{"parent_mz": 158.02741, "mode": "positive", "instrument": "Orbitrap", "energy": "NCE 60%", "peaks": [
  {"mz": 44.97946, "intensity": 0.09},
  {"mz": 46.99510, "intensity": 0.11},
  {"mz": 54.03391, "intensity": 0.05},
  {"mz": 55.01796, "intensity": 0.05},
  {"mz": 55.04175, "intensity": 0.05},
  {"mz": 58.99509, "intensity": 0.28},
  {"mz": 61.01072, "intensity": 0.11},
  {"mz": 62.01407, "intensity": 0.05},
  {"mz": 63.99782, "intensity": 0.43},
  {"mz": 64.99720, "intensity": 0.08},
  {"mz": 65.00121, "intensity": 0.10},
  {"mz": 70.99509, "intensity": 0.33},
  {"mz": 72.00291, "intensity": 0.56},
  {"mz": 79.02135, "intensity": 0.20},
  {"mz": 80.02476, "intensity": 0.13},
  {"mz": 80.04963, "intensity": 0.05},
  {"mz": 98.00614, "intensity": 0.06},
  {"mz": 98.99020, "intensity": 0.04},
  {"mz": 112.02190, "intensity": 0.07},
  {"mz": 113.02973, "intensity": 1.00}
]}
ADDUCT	[M+H]+
NEUTRAL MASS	157.0197
CANDIDATE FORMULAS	C4HF2N5 (+0.8 ppm), C6H7NO2S (+2.4 ppm), C3H8FNO3S (-4.8 ppm)
FORMULA	C6H7NO2S
FRAGMENTS	113.02973 C5H7NS+; 112.02190 C5H6NS+; 98.00614 C4H4NS+
NEUTRAL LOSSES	CH2O2 (formic acid (or H2O + CO)) to 112.02190, C2H4O2 (acetic acid) to 98.00614
SMILES	C(C(=O)O)c1cnc(C)s1
